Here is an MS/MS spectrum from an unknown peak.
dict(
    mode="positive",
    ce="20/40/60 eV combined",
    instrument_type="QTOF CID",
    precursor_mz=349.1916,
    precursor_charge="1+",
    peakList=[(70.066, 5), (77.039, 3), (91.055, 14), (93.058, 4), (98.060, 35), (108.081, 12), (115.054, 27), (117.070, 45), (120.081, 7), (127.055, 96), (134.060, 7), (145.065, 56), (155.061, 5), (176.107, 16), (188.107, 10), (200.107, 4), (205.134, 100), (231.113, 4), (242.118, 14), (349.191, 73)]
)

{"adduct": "[M+H]+", "formula": "C22H24N2O2", "smiles": "CN(C(=O)C1CCN(C(=O)C2CC2c2ccccc2)C1)c1ccccc1"}
